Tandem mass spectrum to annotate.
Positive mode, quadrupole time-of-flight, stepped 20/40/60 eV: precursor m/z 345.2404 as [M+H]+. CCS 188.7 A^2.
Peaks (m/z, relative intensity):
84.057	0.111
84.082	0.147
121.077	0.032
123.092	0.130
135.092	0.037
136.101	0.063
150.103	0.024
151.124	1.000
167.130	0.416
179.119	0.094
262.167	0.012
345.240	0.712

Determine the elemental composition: C18H28N6O
Groups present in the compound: amide, piperidine, pyrazole
Elucidated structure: CCc1nn(C)c(CC)c1CC(=O)N1CCCCC1c1n[nH]c(C)n1
